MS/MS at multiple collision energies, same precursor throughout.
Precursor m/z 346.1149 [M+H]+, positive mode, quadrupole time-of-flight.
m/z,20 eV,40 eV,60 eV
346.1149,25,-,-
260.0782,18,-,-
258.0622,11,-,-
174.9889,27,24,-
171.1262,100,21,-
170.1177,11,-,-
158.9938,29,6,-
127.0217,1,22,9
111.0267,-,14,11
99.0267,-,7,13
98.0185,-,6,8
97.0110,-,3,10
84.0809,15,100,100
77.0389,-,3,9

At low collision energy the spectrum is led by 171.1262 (C9H17NO2+); at high energy, 84.0809 (C5H10N+) takes over.
{"formula": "C15H23NO4S2", "smiles": "Cc1cc(C)c(S(=O)(=O)N2CC(C)(C)OC3(CCOC3)C2)s1"}
